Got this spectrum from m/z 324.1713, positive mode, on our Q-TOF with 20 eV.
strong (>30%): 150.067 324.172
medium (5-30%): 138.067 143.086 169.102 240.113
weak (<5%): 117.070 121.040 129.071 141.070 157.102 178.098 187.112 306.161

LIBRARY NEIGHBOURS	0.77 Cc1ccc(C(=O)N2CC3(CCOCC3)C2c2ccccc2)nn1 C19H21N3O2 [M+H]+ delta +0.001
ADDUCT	[M+H]+
CANDIDATE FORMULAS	C19H21N3O2 (+2.0 ppm), C11H26ClN7S (-5.8 ppm), C14H27FNO4P (-6.7 ppm), C12H18FN9O (+6.8 ppm); 28 CHNOPSFCl formulas within 10 ppm
FORMULA	C19H21N3O2
PRECURSOR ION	C19H22N3O2+
SMILES	Cc1ccc(C(=O)N2CC(c3ccccc3)C3COCCC32)nn1
